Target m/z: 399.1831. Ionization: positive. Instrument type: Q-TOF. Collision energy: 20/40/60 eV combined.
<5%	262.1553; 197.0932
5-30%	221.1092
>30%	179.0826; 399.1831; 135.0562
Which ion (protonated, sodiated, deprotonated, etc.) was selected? [M+H]+
Neutral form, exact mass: 398.1754
Annotated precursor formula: C21H24FN4O3+
Main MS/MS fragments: 262.1553 C14H20N3O2+, 221.1092 C12H14FN2O+
Annotate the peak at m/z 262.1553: C14H20N3O2+
What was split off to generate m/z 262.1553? C7H4FNO
Give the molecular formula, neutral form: C21H23FN4O3
Total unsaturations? 12
Key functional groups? amide; nitrile; benzene ring; piperidine; pyrazole; aryl fluoride
Best-matching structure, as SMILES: CC1Cc2c(C(=O)N3CCC(Oc4ccc(C#N)cc4F)CC3)n[nH]c2C(C)O1
